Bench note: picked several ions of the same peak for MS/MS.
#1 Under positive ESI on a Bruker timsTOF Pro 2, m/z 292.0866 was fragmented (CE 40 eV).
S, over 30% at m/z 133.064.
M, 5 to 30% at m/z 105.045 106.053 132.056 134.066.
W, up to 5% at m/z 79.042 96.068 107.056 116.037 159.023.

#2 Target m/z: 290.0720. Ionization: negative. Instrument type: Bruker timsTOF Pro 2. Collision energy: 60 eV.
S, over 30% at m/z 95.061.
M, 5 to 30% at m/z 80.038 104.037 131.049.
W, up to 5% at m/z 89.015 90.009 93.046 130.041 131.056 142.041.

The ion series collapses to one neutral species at 291.0793 from 292.0866 as [M+H]+; 291.0793 from 290.0720 as [M-H]-.
Give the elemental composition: C12H13N5O2S
What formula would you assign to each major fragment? from the [M-H]- precursor, 95.061 C5H7N2-, 80.038 C4H4N2-
Propose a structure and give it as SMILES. Cc1nn(C)cc1S(=O)(=O)Nc1cccc2[nH]ncc12
